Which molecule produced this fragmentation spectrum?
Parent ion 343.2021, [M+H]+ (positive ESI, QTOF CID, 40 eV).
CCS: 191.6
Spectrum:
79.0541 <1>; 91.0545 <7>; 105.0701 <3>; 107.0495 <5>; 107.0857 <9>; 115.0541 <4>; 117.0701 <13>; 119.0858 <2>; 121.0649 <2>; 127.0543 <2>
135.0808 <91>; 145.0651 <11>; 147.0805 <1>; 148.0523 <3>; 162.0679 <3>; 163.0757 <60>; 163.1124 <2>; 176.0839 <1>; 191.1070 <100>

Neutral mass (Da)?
342.1943
What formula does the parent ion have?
C20H27N2O3+
Give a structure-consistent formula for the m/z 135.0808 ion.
C9H11O+
Do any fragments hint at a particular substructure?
91.0545 = benzyl/tropylium
Which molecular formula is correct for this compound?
C20H26N2O3
DBE:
9
Q: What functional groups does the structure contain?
secondary amine; benzene ring
Compound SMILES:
CCOc1cc(CNCc2noc3c2CCCC3)c2c(c1)CC(C)O2
